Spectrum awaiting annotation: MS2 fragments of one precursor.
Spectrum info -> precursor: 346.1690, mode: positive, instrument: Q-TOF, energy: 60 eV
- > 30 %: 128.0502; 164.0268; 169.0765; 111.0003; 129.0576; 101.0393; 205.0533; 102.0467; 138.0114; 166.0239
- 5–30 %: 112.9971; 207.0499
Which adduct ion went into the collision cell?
[M+H]+
Which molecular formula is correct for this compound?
C19H24ClN3O
SMILES:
Cc1nn(-c2ccccc2Cl)cc1CNCC(O)(C1CC1)C1CC1
